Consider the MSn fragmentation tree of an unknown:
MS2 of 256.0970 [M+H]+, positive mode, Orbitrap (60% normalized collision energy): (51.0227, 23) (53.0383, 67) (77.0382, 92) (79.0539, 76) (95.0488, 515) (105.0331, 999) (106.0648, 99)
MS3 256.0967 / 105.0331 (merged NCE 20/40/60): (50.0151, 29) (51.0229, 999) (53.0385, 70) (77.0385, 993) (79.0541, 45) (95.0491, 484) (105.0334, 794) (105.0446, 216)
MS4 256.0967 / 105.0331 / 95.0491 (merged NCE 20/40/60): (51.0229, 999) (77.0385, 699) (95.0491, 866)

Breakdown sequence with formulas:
C15H14NO3+, minus C8H9NO2 gives C7H5O+
FORMULA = C15H13NO3
SMILES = O=C(NC(C(=O)O)c1ccccc1)c1ccccc1
